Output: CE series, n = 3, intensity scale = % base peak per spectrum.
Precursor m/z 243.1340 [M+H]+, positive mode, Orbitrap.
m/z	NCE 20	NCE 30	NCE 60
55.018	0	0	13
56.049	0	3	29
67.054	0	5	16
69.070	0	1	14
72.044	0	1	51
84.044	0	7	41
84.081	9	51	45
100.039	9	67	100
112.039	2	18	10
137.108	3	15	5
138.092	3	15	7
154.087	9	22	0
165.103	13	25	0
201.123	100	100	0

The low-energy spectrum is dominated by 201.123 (C9H17N2O3+), the high-energy spectrum by 100.039 (C4H6NO2+).
Which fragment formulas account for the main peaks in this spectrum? 201.123 C9H17N2O3+; 165.103 C9H13N2O+; 154.087 C8H12NO2+; 138.092 C8H12NO+; 137.108 C8H13N2+; 112.039 C5H6NO2+; 100.039 C4H6NO2+; 84.081 C5H10N+. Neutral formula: C11H18N2O4. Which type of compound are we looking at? Carboxylic acid derivatives. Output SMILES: CC(=O)N(O)CCCCCN1C(=O)CCC1=O. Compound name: UNII-73HDP58ZFK.
